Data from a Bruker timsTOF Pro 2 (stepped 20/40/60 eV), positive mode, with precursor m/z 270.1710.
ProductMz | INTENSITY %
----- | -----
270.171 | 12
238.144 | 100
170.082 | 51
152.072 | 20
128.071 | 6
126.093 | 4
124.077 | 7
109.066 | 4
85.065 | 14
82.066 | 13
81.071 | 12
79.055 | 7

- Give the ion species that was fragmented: [M+H]+
- State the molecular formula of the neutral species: C14H23NO4
- Elucidated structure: COC1(CC(=O)N2CCC(CC(=O)O)CC2)CCC1
- What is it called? 2-{1-[2-(1-methoxycyclobutyl)acetyl]piperidin-4-yl}acetic acid
